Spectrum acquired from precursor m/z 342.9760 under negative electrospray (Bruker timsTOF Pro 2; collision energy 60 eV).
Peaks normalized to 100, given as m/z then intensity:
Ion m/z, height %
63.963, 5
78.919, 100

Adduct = [M-H]-
Formula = C12H13BrN2O3S
Precursor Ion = C12H12BrN2O3S-
Smiles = COc1ccc(Br)c(CS(=O)(=O)NC2(C#N)CC2)c1
